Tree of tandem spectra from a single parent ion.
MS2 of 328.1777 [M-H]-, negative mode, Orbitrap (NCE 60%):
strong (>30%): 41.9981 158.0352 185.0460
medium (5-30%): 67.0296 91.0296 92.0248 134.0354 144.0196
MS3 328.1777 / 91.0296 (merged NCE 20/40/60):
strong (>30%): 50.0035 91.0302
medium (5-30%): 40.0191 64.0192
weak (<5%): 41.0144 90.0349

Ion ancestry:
C17H22N5O2-, minus C12H19N3O2 gives C5H3N2-
1. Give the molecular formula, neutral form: C17H23N5O2
2. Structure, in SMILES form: COCC1(C)CCN(C(=O)Nc2ccc(-n3cccn3)nc2)CC1
